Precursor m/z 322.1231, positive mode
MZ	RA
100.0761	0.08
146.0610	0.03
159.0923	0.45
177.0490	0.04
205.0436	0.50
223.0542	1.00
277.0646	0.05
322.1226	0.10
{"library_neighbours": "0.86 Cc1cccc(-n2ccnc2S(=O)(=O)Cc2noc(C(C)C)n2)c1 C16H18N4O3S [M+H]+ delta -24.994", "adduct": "[M+H]+", "candidate_formulas": "C10H22F3N3OS2 (+0.6 ppm), C15H19N3O3S (+3.5 ppm), C7H15F4N7O3 (-4.4 ppm), C10H20ClN7OS (+6.1 ppm); 53 CHNOPSFCl formulas within 10 ppm", "formula": "C15H19N3O3S", "rdbe": "8", "smiles": "CCNC(=O)CCS(=O)(=O)c1nccn1-c1cccc(C)c1", "instrument": "Bruker timsTOF Pro 2", "collision_energy": "20 eV", "ccs": "173.8"}
